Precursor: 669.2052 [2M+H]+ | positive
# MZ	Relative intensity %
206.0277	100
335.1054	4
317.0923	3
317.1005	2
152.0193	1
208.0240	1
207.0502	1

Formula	C16H18N2O4S
Fragments	206.0277 C10H8NO2S+
Smiles	CC1Sc2ccc(C(=O)N3CCCC(C(=O)O)C3)cc2NC1=O
Instrument	Bruker timsTOF Pro 2
Collision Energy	60 eV
Ccs	238.8
